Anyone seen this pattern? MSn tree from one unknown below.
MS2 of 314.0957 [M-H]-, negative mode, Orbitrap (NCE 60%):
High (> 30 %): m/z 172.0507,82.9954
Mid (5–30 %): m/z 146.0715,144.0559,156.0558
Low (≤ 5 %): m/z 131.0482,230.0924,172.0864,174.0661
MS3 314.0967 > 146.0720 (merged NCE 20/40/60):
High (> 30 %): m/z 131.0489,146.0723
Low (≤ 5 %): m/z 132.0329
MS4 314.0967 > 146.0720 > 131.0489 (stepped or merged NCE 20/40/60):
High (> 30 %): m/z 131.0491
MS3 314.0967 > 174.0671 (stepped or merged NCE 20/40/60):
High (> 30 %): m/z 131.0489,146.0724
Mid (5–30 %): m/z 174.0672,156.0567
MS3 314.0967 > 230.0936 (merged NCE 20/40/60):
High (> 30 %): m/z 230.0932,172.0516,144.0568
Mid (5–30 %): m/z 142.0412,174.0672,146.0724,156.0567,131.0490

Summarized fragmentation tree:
C16H16N3O2S- -(C8H8O2S)-> C8H8N3- -(CH3)-> C7H5N3-
C16H16N3O2S- -(C7H8OS)-> C9H8N3O-
C16H16N3O2S- -(C4H4S)-> C12H12N3O2-
1. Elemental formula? C16H17N3O2S
2. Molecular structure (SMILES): O=C(Cn1c(NCCCO)nc2ccccc21)c1cccs1
3. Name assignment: 2-{2-[(3-hydroxypropyl)amino]-1H-benzimidazol-1-yl}-1-(2-thienyl)ethanone
